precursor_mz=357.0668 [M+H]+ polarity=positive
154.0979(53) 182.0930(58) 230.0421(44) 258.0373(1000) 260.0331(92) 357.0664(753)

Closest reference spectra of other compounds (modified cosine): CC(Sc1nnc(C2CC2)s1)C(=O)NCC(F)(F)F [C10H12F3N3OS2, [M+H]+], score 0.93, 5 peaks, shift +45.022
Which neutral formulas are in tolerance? C17H13F4O2P (+1.7 ppm), C11H15F3N4O2S2 (+1.9 ppm), C22H7F3N2 (+9.5 ppm), C15H18Cl2N4S (-9.5 ppm), C9H14F5N2O5P (+9.8 ppm); 146 CHNOPSFCl formulas within 10 ppm
Identify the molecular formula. C11H15F3N4O2S2
Putative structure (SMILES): FC(F)(F)CNC(=O)C(C)Sc1nnc(N2CCOCC2)s1
Instrument: Bruker timsTOF Pro 2
CE: 20 eV
CCS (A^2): 177.1
